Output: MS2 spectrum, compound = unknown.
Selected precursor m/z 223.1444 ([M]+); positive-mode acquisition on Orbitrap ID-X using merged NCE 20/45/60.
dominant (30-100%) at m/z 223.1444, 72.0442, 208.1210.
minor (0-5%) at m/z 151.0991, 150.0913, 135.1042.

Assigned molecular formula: C12H19N2O2+. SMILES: CN(C)C(=O)Oc1cccc([N+](C)(C)C)c1. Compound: Neostigmine.
